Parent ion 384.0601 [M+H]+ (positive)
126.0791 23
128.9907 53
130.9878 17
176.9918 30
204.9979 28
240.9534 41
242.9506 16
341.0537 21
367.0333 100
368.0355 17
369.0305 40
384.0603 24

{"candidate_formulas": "C13H14Cl2F3N5O (+0.2 ppm), C12H15ClFN3O8 (-0.9 ppm), C13H16ClF2N3O4S (+2.6 ppm), C17H19ClNO3PS (+4.3 ppm); 178 CHNOPSFCl formulas within 10 ppm", "formula": "C13H16ClF2N3O4S", "fragments": "367.0333 C13H14ClF2N2O4S+, 341.0537 C12H16ClF2N2O3S+, 240.9534 C7H4ClF2O3S+, 128.9907 C6H3ClF+, 126.0791 C6H10N2O+", "name": "4-[3-chloro-4-(difluoromethoxy)benzenesulfonyl]-1,4-diazepane-1-carboxamide", "smiles": "NC(=O)N1CCCN(S(=O)(=O)c2ccc(OC(F)F)c(Cl)c2)CC1", "instrument": "Bruker timsTOF Pro 2", "collision_energy": "stepped 20/40/60 eV", "ccs": "181.5"}
